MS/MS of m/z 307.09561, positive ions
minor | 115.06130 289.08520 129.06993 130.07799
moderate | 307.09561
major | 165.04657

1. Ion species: [M+H]+
2. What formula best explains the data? C14H15ClN4O2
3. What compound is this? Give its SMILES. O=C(NCc1n[nH]c(=O)[nH]1)C1(c2cccc(Cl)c2)CCC1
4. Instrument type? Orbitrap ID-X
5. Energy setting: 20% (normalized)
